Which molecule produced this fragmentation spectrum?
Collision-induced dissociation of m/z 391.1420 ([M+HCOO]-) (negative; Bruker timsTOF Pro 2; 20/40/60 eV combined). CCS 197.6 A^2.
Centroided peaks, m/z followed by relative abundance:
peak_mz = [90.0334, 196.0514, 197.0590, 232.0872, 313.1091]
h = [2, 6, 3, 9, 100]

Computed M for [M+HCOO]-: 391.1420 - 44.9982 = 346.1438
Formula: C20H18N4O2, +2.4 ppm, RDBE 14 (one of 71 candidates at 10 ppm).
Product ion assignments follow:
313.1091 C19H13N4O-, loss of C2H6O3
196.0514 C11H6N3O-, loss of C10H13NO3
Identification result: N-[(3-cyanophenyl)methyl]-3-(2-methoxyphenyl)-1-methyl-1H-pyrazole-4-carboxamide (C20H18N4O2) with SMILES COc1ccccc1-c1nn(C)cc1C(=O)NCc1cccc(C#N)c1.
